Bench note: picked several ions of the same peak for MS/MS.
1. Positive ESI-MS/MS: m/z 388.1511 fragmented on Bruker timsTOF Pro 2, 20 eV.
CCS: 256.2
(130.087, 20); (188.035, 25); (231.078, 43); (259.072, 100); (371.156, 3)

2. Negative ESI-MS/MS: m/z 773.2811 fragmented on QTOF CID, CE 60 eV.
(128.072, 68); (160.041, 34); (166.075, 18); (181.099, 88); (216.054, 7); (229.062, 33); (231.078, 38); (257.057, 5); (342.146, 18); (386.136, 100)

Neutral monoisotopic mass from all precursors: 387.1438 from 388.1511 as [M+H]+; 387.1442 from 773.2811 as [2M-H]-.
{"formula": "C19H21N3O6", "fragments": "from the [M+H]+ precursor, 259.072 C13H11N2O4+; 231.078 C12H11N2O3+; 188.035 C10H6NO3+; 130.087 C6H12NO2+", "smiles": "CN(CC(=O)N1CCCC(C(=O)O)C1)C(=O)c1ccc2c(c1)C(=O)N(C)C2=O"}
